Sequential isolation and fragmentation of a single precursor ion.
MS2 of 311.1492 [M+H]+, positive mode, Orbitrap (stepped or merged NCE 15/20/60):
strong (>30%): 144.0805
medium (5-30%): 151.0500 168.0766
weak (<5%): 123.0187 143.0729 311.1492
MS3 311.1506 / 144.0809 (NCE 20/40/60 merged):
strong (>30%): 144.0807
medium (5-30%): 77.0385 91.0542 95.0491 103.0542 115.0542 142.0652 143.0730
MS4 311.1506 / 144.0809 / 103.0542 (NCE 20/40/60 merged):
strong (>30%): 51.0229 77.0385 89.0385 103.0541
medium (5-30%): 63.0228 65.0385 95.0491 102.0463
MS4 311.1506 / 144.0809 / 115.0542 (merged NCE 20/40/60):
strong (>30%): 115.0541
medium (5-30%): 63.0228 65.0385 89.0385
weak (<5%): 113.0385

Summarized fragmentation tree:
C17H19N4O2+, minus C7H9N3O2 gives C10H10N+, minus C2H3N gives C8H7+
C17H19N4O2+, minus C7H9N3O2 gives C10H10N+, minus CH3N gives C9H7+
Q: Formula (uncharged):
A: C17H18N4O2
Q: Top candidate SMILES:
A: n12ncc(C(=O)NCc3ccc4[nH]c(C)cc4c3)c1OCCC2
